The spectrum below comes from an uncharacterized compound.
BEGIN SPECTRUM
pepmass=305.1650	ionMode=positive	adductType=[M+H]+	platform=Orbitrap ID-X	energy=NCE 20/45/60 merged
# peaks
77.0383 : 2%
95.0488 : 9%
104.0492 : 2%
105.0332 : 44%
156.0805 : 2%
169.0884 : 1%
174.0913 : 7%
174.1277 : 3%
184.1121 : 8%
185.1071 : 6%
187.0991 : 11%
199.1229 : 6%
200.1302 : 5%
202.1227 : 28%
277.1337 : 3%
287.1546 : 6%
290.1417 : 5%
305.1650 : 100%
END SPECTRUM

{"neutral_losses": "CH3 (a methyl radical) to 290.1417, H2O (water) to 287.1546", "formula": "C20H20N2O", "smiles": "Cc1c(C)n2c3c(cc(NC(=O)c4ccccc4)cc13)CCC2"}
